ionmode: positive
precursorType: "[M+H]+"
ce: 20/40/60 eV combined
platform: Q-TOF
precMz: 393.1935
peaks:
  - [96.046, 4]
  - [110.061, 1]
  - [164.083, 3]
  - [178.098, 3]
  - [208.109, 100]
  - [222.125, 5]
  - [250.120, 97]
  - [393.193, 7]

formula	C22H24N4O3
smiles	Cc1nc(N2CCOCC2)[nH]c(=O)c1CCC(=O)Nc1cccc2ccccc12
